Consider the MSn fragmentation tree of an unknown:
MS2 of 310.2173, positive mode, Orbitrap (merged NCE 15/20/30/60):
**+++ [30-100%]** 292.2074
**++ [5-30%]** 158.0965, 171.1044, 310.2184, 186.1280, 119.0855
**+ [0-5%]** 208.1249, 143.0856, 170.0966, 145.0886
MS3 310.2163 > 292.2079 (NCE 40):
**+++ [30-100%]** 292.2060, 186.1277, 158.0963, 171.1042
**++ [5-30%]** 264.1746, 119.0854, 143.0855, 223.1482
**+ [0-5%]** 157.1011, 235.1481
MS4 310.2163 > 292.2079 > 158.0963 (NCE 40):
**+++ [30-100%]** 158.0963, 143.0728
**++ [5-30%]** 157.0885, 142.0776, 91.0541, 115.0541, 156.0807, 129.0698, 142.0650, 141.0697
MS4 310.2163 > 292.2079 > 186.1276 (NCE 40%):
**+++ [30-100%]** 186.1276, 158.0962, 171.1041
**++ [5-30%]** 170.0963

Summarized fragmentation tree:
C21H28NO+ -(H2O)-> C21H26N+ -(C10H14)-> C11H12N+
C21H28NO+ -(H2O)-> C21H26N+ -(C8H10)-> C13H16N+
1. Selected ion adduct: [M+H]+
2. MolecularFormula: C21H27NO
3. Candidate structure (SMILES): Cc1cc(C)cc(C(O)(c2cc(C)cc(C)c2)C2CCCN2)c1
